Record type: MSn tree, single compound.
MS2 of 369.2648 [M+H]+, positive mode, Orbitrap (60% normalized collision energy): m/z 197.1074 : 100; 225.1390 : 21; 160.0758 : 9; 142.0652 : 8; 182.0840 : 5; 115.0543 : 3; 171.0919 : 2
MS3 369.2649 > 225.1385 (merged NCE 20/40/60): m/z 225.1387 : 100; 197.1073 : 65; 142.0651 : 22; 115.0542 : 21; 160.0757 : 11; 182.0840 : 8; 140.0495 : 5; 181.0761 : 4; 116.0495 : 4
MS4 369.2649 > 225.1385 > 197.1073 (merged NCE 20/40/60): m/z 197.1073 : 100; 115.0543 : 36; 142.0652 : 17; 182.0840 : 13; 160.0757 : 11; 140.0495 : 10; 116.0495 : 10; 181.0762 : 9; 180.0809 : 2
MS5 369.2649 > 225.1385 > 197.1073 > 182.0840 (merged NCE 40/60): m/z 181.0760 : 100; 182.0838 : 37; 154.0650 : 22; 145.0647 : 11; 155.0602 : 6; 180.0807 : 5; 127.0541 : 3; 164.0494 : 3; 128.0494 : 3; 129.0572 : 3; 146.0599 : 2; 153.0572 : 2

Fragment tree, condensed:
C22H33N4O+ -(C7H16N2O)-> C15H17N2+ -(C2H4)-> C13H13N2+ -(CH3)-> C12H10N2+
{"formula": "C22H32N4O", "smiles": "C1CCN(c2nc3ccccc3cc2CNCC(O)CN2CCCC2)CC1"}
